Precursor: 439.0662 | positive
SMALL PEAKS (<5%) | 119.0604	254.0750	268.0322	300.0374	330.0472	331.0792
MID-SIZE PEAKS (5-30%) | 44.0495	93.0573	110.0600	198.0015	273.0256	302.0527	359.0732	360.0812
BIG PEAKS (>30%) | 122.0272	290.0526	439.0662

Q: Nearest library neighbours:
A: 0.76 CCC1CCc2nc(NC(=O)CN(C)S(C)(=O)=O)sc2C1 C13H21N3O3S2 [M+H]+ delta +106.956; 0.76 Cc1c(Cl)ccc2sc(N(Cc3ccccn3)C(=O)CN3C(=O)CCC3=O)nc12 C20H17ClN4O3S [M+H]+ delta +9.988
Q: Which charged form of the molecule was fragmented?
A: [M+H]+
Q: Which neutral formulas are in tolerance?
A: C18H19ClN4O3S2 (+0.5 ppm), C14H22Cl2F2N2O5S (-1.2 ppm), C28H16Cl2O (+2.5 ppm), C19H17ClF5O2P (+3.3 ppm), C17H21Cl2F5OS (-4.8 ppm); 185 CHNOPSFCl formulas within 5 ppm
Q: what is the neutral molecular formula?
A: C18H19ClN4O3S2
Q: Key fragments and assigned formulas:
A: 302.0527 C15H13ClN3S+; 290.0526 C14H13ClN3S+; 122.0272 C3H8NO2S+; 93.0573 C6H7N+; 44.0495 C2H6N+
Q: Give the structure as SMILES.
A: N(C)(CC(=O)N(Cc1ccccn1)c1nc2c(C)cc(Cl)cc2s1)S(C)(=O)=O
Q: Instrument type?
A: Orbitrap ID-X
Q: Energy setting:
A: merged NCE 20/30/60
